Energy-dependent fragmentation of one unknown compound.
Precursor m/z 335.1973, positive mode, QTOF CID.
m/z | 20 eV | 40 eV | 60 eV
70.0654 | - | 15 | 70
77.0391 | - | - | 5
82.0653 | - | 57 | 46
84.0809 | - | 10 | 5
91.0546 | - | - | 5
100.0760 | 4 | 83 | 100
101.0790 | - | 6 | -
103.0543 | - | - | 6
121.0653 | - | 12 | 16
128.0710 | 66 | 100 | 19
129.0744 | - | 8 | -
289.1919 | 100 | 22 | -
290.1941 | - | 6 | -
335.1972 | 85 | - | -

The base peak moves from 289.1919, C17H25N2O2+, at the lowest energy to 100.0760, C5H10NO+, at the highest.
adduct: [M+H]+
formula: C18H26N2O4
smiles: CC(C)Oc1ccc(CCNC(=O)CN2CCCC2C(=O)O)cc1
name: 1-[({2-[4-(propan-2-yloxy)phenyl]ethyl}carbamoyl)methyl]pyrrolidine-2-carboxylic acid
